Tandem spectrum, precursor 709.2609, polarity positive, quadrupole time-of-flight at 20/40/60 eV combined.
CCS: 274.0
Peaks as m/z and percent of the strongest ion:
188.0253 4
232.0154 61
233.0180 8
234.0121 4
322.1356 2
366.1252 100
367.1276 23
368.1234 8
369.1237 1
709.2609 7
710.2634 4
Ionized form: [2M+Na]+. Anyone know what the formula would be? C18H21N3O2S. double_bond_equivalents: 10. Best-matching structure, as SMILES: Cn1cc(-c2nc(C(=O)OCC3=CCC4CC3C4(C)C)cs2)cn1.
